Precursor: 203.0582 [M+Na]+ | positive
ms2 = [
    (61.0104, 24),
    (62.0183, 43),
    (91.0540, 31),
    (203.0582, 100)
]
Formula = C12H8N2
Precursor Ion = C12H8N2Na+
Class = Organoheterocyclic compounds > Phenanthrolines
Name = 1,10-phenanthroline
Smiles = c1cnc2c(c1)ccc1cccnc12
Instrument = Orbitrap ID-X
Collision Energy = 30% (normalized)
